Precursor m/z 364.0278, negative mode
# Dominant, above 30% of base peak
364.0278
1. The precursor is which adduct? [M-H]-
2. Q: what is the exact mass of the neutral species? 365.0349
3. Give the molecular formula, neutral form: C14H12ClN5O3S
4. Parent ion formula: C14H11ClN5O3S-
5. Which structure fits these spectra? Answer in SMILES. COc1cncc(S(=O)(=O)Nc2ccn(-c3ncccc3Cl)n2)c1
6. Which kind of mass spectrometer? Orbitrap ID-X
7. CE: NCE 20
